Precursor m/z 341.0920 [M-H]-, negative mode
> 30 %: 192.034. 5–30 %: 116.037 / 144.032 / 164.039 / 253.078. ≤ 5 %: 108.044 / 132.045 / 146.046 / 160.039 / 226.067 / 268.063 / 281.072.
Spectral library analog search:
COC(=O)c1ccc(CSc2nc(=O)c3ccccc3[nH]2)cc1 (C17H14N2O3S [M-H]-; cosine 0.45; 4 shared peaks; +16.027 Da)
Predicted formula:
C16H14F4N2O2
Report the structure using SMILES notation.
Cc1cc(=O)c(C(=O)N(Cc2ccc(F)cc2)CC(F)(F)F)c[nH]1
Instrument:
Bruker timsTOF Pro 2
Which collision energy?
40 eV
CCS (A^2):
182.5
